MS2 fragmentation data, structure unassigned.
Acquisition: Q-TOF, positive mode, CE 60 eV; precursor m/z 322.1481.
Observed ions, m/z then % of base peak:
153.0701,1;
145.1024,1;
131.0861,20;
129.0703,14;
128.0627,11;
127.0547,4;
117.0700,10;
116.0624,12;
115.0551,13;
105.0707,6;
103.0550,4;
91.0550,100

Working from [M+H]+: M = 322.1481 - 1.0073 = 321.1408 Da.
Formula: C17H23NO3S, +3.0 ppm, RDBE 7 (one of 31 candidates at 10 ppm).
MS2 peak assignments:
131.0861 C10H11+, loss of C7H13NO3S
129.0703 C10H9+, loss of C7H15NO3S
128.0627 C10H8+, loss of C7H16NO3S
117.0700 C9H9+, loss of C8H15NO3S
116.0624 C9H8+, loss of C8H16NO3S
115.0551 C9H7+, loss of C8H17NO3S
105.0707 C8H9+, loss of C9H15NO3S
103.0550 C8H7+, loss of C9H17NO3S
91.0550 C7H7+, loss of C10H17NO3S; benzyl/tropylium
Possible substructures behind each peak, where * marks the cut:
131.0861 *C1CC1Cc1ccccc1
129.0703 *C1CC1Cc1ccccc1
117.0700 *CC(*)Cc1ccccc1
116.0624 *CC(*)Cc1ccccc1
Record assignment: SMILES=CC1C(NC(=O)CC2CC2Cc2ccccc2)CCS1(=O)=O; formula=C17H23NO3S
